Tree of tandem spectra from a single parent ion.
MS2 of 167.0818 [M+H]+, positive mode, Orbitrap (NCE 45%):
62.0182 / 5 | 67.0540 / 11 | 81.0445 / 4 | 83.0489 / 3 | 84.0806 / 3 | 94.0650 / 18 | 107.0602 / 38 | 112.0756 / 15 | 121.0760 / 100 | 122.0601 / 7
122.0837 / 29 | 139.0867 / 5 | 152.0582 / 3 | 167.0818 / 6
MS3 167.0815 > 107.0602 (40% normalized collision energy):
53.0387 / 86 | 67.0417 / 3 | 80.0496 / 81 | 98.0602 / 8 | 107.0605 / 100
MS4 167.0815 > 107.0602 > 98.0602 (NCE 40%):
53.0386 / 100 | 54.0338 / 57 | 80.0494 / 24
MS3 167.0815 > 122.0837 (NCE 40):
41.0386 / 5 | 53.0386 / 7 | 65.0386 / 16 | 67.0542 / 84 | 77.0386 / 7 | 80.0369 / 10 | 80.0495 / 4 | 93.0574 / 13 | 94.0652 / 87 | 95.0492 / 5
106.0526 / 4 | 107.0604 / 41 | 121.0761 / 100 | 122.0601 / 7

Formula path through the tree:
C8H11N2O2+ -(C2H4O2)-> C6H7N2+
C8H11N2O2+ -(CHO2)-> C7H10N2+
Question: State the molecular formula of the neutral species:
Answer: C8H10N2O2
Question: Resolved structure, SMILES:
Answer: CC(C)(C(=O)O)c1cncnc1
